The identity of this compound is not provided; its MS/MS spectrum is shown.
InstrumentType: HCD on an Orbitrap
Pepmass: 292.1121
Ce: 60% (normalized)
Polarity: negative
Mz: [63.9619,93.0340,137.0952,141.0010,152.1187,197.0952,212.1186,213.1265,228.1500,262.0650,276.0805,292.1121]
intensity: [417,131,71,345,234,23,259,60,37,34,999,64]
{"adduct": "[M-H]-", "precursor_ion": "C14H18N3O2S-", "fragments": "276.0805 C13H14N3O2S-; 141.0010 C6H5O2S-; 63.9619 O2S-", "formula": "C14H19N3O2S", "rdbe": "7", "smiles": "Cn1nc(C(C)(C)C)cc1NS(=O)(=O)c1ccccc1"}
